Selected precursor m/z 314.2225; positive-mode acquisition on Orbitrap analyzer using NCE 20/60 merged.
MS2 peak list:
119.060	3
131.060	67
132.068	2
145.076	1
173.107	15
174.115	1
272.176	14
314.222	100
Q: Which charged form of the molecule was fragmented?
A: [M+H]+
Q: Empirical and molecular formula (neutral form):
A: C19H27N3O
Q: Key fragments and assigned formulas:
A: 272.176 C16H22N3O+; 173.107 C11H13N2+; 131.060 C8H7N2+; 119.060 C7H7N2+
Q: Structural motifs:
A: amide; benzene ring; imidazole
Q: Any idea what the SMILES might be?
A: O=C(CCC1CCCC1)NCc1ccc2c(c1)ncn2CCC
Q: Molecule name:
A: 3-CYCLOPENTYL-N-[(1-PROPYL-1H-1,3-BENZODIAZOL-5-YL)METHYL]PROPANAMIDE
